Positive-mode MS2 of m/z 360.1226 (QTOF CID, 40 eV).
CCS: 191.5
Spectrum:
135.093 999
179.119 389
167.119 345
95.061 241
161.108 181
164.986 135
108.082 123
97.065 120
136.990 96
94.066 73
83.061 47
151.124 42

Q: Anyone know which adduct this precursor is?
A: [M+H]+
Q: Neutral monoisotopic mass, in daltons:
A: 359.1149
Q: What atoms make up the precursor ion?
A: C17H19ClN5O2+
Q: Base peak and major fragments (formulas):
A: 179.119 C10H15N2O+, 167.119 C9H15N2O+, 161.108 C10H13N2+, 135.093 C8H11N2+, 95.061 C5H7N2+
Q: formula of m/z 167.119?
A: C9H15N2O+
Q: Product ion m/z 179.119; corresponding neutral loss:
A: C7H4ClN3O
Q: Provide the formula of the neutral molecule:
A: C17H18ClN5O2
Q: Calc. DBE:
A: 11
Q: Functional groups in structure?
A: amide, nitrile, pyridine, pyrazole, aryl chloride
Q: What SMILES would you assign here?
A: Cn1cc(C2OCCCC2CNC(=O)c2ncc(C#N)cc2Cl)cn1
Q: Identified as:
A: 3-chloro-5-cyano-N-{[(2R,3S)-2-(1-methyl-1H-pyrazol-4-yl)oxan-3-yl]methyl}pyridine-2-carboxamide
